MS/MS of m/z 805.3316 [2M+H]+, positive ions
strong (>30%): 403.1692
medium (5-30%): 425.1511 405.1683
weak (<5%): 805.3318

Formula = C21H26N2O4S
Instrument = Bruker timsTOF Pro 2
Collision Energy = 20 eV
Ccs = 273.8
